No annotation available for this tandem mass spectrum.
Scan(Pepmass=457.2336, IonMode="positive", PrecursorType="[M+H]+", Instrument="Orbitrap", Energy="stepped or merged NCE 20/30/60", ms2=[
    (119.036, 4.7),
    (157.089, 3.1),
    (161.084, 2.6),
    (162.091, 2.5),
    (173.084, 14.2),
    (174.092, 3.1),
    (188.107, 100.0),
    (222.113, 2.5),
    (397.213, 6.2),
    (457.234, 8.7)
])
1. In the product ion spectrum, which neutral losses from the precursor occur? C2H4O2 (acetic acid) to 397.213
2. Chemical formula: C25H32N2O6
3. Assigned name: Vindoline
4. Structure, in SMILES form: CCC12C=CCN3CCC4(c5ccc(OC)cc5N(C)C4C(O)(C(=O)OC)C1OC(C)=O)C32
5. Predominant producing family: Apocynaceae
